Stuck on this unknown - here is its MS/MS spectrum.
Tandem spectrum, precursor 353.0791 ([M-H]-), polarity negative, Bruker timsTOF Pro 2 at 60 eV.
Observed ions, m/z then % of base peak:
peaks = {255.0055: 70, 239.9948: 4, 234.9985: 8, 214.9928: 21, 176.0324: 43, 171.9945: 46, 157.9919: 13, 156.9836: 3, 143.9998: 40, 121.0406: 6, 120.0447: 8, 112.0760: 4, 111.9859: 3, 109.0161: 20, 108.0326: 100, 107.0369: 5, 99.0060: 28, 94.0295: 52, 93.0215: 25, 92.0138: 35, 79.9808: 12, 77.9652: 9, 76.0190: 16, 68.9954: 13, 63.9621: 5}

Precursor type [M-H]-; M(neutral) = 353.0791 + 1.0073 = 354.0864 Da.
Mass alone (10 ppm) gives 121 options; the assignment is C13H17F3N2O4S, error +0.7 ppm, RDBE 5.
My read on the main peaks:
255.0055 C7H6F3N2O3S-, loss of C6H10O
214.9928 C7H4FN2O3S-, loss of C6H12F2O
176.0324 C7H5F3NO-, loss of C6H11NO3S
171.9945 C5H4N2O3S-, loss of C8H12F3O
143.9998 C4H4N2O2S-, loss of C9H12F3O2
99.0060 C2H2F3O-, loss of C11H14N2O3S
94.0295 C5H4NO-, loss of C8H12F3NO3S
92.0138 C5H2NO-, loss of C8H14F3NO3S
76.0190 C5H2N-, loss of C8H14F3NO4S
Product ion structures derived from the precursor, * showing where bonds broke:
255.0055 *NS(=O)(=O)c1ccc(OCC(F)(F)F)nc1
176.0324 *c1ccc(OCC(F)(F)F)nc1
171.9945 *NS(=O)(=O)c1ccc(O*)nc1
99.0060 *OCC(F)(F)F
ID: O=S(=O)(NC1CCCCC1O)c1ccc(OCC(F)(F)F)nc1  FORMULA: C13H17F3N2O4S
